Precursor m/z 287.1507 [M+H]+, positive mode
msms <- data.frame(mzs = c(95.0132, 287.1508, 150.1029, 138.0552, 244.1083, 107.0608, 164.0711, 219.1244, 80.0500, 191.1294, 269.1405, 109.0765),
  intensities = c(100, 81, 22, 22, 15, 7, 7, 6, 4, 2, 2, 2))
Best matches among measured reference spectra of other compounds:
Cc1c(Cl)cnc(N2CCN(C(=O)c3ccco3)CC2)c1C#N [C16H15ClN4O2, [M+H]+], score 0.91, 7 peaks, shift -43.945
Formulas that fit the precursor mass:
C8H18N10S (-0.8 ppm), C15H18N4O2 (+1.6 ppm), C10H19ClN8 (+4.6 ppm), C10H18F4N4O (+6.1 ppm), C8H23N4O5P (+9.8 ppm); 23 CHNOPSFCl formulas within 10 ppm
Molecular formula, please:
C15H18N4O2
Assign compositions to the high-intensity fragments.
244.1083 C13H14N3O2+, 219.1244 C11H15N4O+, 164.0711 C9H10NO2+, 150.1029 C8H12N3+, 138.0552 C7H8NO2+, 107.0608 C6H7N2+, 95.0132 C5H3O2+, 80.0500 C5H6N+
Precursor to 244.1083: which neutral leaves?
C2H5N
SMILES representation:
Cc1cnc(C)c(N2CCN(C(=O)c3ccco3)CC2)n1
Instrument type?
Bruker timsTOF Pro 2
CE:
stepped 20/40/60 eV
CCS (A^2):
159.9
